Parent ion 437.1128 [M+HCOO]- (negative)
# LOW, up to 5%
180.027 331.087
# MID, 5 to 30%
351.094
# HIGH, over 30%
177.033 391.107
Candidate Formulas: C20H16F4N2O2 (-0.5 ppm), C22H20ClF3O (-2.2 ppm), C14H21ClF4N2O4 (+5.1 ppm), C15H25N2O6PS (-6.4 ppm), C24H21ClO3 (-8.5 ppm); 162 CHNOPSFCl formulas within 10 ppm
Formula: C20H16F4N2O2
Fragments: 391.107 C20H15F4N2O2-, 351.094 C20H13F2N2O2-, 180.027 C9H4F2NO-, 177.033 C8H5F4-
Smiles: c1oc(-c2ccccc2)nc1CCNC(=O)Cc1ccc(F)cc1C(F)(F)F
Name: 2-[4-fluoro-2-(trifluoromethyl)phenyl]-N-[2-(2-phenyl-1,3-oxazol-4-yl)ethyl]acetamide
Instrument: Bruker timsTOF Pro 2
Collision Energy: 20 eV
Ccs: 197.0
